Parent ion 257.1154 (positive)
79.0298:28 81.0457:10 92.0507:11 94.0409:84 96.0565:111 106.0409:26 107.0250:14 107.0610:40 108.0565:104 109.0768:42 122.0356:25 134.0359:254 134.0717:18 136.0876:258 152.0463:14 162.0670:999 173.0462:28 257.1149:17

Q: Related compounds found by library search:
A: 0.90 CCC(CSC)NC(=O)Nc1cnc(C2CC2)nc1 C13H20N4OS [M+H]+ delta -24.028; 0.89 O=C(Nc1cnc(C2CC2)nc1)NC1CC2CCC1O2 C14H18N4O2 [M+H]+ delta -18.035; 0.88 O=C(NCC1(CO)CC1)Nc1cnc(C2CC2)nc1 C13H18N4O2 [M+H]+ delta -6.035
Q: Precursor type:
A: [M+H]+
Q: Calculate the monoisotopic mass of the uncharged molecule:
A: 256.1073
Q: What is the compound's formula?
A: C12H12N6O
Q: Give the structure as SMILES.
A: Nc1nccnc1C(=O)Nc1cnc(C2CC2)nc1
Q: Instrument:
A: Bruker timsTOF Pro 2
Q: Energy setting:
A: 40 eV
Q: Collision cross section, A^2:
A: 160.1
